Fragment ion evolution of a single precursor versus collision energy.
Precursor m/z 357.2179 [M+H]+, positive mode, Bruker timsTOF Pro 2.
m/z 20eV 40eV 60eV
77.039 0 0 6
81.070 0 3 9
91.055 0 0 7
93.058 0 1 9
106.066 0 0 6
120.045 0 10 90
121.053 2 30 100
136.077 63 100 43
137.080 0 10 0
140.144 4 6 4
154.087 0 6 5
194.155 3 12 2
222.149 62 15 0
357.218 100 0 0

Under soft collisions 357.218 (C21H29N2O3+) leads; under hard collisions 121.053 (C7H7NO+) leads.
Fragments	222.149 C13H20NO2+; 194.155 C12H20NO+; 136.077 C8H10NO+; 121.053 C7H7NO+; 120.045 C7H6NO+
Formula	C21H28N2O3
Smiles	COc1ccccc1N1CC(C(=O)N2CCCC3CCCCC32)CC1=O
